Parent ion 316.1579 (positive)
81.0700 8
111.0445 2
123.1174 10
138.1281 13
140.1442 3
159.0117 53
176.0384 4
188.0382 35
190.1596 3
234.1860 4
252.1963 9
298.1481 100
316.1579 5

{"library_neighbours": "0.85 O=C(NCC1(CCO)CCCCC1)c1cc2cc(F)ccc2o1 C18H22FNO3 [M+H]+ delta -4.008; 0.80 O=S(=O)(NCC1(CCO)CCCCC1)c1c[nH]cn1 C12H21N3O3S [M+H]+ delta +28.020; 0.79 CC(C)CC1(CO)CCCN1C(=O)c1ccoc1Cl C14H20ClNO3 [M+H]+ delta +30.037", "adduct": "[M+H]+", "formula": "C15H25NO4S", "smiles": "Cc1cc(S(=O)(=O)NCC2(CCO)CCCCC2)c(C)o1", "instrument": "Bruker timsTOF Pro 2", "collision_energy": "20 eV", "ccs": "172.1"}
